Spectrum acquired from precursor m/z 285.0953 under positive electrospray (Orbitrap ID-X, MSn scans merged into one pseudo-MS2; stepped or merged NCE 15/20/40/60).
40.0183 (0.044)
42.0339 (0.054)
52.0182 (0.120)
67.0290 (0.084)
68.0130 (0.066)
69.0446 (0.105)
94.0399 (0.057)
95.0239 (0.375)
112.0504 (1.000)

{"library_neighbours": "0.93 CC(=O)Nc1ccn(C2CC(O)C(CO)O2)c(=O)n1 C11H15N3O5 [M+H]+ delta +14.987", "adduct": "[M+H]+", "candidate_formulas": "C14H17FO3S (-0.8 ppm), C9H12N6O5 (+3.9 ppm), C14H15ClF2N2 (-4.1 ppm); 17 CHNOPSFCl formulas within 5 ppm", "formula": "C9H12N6O5", "class": "Organic oxygen compounds > Organooxygen compounds > Carbohydrates and carbohydrate conjugates", "smiles": "[N-]=[N+]=NC1(CO)OC(n2ccc(N)nc2=O)C(O)C1O", "name": "4'-Azidocytidine"}
